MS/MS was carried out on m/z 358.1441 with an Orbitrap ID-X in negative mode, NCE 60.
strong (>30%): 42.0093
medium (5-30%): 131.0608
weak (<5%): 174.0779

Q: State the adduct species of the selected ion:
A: [M+Cl]-
Q: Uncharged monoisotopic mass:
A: 323.1746
Q: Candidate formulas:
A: C18H21N5O (+0.3 ppm), C10H23ClFN9 (-0.6 ppm), C14H26FNO6 (+0.9 ppm), C18H29NS2 (+1.7 ppm), C17H25NO5 (+4.4 ppm); 11 CHNOPSFCl formulas within 5 ppm
Q: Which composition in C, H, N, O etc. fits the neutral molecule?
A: C18H21N5O
Q: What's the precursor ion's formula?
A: C18H21ClN5O-
Q: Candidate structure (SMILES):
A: Cc1ccc(-n2nnnc2NCC(O)c2cc(C)cc(C)c2)cc1
